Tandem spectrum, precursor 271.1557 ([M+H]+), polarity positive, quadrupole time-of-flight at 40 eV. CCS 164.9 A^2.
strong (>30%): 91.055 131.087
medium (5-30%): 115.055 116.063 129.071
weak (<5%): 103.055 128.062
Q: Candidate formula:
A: C15H18N4O
Q: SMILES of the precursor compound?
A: Cc1cccc(C2(C(=O)N(C)Cc3nnc[nH]3)CC2)c1
